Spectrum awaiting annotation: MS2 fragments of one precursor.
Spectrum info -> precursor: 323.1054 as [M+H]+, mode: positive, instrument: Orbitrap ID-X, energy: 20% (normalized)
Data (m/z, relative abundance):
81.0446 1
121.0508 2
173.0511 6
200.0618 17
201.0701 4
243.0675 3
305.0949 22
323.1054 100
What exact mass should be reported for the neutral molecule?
322.0978
Exercise: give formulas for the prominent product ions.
305.0949 C16H10FN6+, 243.0675 C12H8FN4O+, 200.0618 C11H7FN3+
Which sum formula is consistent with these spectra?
C16H11FN6O
Groups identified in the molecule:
amide; benzene ring; aryl fluoride
Please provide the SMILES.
O=C(NNc1nc2cc(F)ccc2n2cccc12)c1cnccn1
